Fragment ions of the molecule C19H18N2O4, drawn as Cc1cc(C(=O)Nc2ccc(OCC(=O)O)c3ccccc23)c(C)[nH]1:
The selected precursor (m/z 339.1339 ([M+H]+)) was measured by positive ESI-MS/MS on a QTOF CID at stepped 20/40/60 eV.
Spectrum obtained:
{"mz_values": [122.060, 339.134, 218.082, 96.081, 94.066, 159.068, 158.061],
 "intensity_values": [100, 13, 8, 6, 5, 3, 2],
 "assignment": ["C7H8NO+", "C19H19N2O4+", "C12H12NO3+", "C6H10N+", "C6H8N+", "C10H9NO+", "C10H8NO+"]}
Collision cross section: 187.3
